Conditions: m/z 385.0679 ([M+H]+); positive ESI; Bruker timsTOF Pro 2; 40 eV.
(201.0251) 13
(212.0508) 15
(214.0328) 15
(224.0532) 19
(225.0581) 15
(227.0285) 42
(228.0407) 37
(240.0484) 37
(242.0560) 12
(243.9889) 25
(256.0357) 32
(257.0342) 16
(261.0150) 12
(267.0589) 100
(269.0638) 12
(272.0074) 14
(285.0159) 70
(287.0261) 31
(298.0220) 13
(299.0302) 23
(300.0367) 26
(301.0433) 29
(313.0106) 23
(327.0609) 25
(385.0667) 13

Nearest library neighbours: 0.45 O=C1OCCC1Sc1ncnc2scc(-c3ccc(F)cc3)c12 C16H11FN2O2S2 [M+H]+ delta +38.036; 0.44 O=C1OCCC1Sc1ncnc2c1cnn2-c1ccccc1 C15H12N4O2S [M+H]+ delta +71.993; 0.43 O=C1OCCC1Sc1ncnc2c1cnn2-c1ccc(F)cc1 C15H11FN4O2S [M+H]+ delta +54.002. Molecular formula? C19H16N2O3S2. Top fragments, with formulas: 327.0609 C17H15N2OS2+, 285.0159 C14H9N2OS2+, 267.0589 C15H11N2OS+, 243.9889 C12H6NOS2+, 227.0285 C12H7N2OS+. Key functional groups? lactone; thioether; benzene ring; thiophene; pyrimidine. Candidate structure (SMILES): C=CCn1c(SC2CCOC2=O)nc2cc(-c3ccccc3)sc2c1=O. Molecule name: 2-[(2-oxooxolan-3-yl)sulfanyl]-6-phenyl-3-(prop-2-en-1-yl)-3H,4H-thieno[3,2-d]pyrimidin-4-one.
